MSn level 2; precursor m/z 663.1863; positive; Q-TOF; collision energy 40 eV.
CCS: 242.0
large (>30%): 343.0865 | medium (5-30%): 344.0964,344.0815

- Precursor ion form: [2M+Na]+
- Formula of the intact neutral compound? C16H14F2N2O3
